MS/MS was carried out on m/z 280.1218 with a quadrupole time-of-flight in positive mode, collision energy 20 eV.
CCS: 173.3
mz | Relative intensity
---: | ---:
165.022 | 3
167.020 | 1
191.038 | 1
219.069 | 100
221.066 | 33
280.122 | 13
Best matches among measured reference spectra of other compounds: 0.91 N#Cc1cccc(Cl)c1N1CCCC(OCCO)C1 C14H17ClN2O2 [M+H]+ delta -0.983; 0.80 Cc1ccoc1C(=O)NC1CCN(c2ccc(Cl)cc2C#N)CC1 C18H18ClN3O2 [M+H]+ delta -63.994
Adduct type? [M+H]+
Molecular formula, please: C14H18ClN3O
What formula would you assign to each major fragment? 219.069 C12H12ClN2+
How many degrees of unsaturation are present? 7
Enter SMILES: N#Cc1ccc(N2CCC(NCCO)CC2)cc1Cl
